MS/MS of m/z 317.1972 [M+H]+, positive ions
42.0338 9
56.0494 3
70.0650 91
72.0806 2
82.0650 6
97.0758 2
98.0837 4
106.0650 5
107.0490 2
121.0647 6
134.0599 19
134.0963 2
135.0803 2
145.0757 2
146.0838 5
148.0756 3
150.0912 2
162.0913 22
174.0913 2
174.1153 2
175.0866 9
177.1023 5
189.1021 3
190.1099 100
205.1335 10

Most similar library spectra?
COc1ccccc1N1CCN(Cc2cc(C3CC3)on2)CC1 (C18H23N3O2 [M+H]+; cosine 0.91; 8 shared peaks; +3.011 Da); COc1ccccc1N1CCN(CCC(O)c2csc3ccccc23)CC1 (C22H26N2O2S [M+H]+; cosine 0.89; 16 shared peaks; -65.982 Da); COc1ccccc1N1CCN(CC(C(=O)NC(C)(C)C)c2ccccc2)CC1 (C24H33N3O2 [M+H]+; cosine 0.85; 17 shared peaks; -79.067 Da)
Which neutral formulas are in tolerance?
C17H24N4O2 (0.0 ppm), C17H32OS2 (+1.5 ppm), C16H28O6 (+4.2 ppm); 12 CHNOPSFCl formulas within 5 ppm
Candidate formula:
C17H24N4O2
Key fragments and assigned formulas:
205.1335 C12H17N2O+; 190.1099 C11H14N2O+; 162.0913 C10H12NO+; 134.0599 C8H8NO+; 70.0650 C4H8N+
Molecular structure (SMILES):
COc1ccccc1N1CCN(Cc2nc(C(C)C)no2)CC1
Instrument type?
Orbitrap ID-X
Energy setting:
60% (normalized)
